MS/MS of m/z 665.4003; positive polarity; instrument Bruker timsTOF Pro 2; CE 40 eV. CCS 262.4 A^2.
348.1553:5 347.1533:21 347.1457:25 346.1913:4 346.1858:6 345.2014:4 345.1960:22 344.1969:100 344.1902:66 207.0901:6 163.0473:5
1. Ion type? [2M+Na]+
2. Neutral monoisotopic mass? 321.2052
3. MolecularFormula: C17H27N3O3
4. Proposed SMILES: COc1c(C2CCCN2C(=O)CCC2CCCO2)c(C)nn1C
